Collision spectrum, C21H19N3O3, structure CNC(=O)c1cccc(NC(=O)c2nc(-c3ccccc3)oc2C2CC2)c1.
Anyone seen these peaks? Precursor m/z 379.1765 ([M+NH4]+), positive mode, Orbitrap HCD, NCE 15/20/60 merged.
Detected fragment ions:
S (> 30 %): [362.150 / 230.081 / 184.076]
M (5–30 %): [331.108 / 156.081 / 129.070 / 104.049 / 103.054]
